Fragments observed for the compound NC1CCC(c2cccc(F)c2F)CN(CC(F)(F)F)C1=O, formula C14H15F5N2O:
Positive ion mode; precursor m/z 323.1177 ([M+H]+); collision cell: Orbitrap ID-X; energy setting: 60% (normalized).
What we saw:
153.0507 <100> 196.0931 <68> 127.0350 <50> 112.0366 <33> 168.0617 <30> 133.0445 <24> 278.0963 <18> 250.0649 <13>
